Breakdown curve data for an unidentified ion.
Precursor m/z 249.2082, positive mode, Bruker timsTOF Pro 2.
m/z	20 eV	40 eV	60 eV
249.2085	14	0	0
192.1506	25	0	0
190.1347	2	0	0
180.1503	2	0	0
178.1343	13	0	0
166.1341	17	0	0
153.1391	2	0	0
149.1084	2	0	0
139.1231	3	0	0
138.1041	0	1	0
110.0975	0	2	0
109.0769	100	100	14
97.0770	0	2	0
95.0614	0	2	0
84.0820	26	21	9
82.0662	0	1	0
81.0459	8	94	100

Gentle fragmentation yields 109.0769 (C6H9N2+) as the main ion, while stronger fragmentation makes 81.0459 (C4H5N2+) the main ion.
Adduct	[M+H]+
Formula	C14H24N4
Smiles	CCn1nccc1CN(CC1CCCN1)C1CC1
